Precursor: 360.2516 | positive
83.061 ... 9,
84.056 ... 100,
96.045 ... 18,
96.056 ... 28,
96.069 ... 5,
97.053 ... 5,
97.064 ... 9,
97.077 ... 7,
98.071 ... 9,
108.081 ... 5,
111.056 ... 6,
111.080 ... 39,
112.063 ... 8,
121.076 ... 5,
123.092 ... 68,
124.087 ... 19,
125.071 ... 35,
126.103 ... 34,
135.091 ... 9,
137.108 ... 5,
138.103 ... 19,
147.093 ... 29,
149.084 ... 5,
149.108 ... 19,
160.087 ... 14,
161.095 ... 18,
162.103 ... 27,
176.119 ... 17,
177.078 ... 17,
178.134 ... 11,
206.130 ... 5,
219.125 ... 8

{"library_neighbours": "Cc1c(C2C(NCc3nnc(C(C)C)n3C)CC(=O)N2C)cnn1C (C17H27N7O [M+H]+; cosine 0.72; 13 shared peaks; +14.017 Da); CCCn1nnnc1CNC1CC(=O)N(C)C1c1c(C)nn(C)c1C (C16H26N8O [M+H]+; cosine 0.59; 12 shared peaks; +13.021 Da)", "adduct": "[M+H]+", "formula": "C18H29N7O", "precursor_ion": "C18H30N7O+", "fragments": "125.071 C6H9N2O+, 123.092 C7H11N2+, 84.056 C3H6N3+", "rdbe": "8", "smiles": "CCCn1c(C)nnc1CNC1CC(=O)N(C)C1c1c(C)nn(C)c1C", "instrument": "Bruker timsTOF Pro 2", "collision_energy": "60 eV", "ccs": "186.8"}
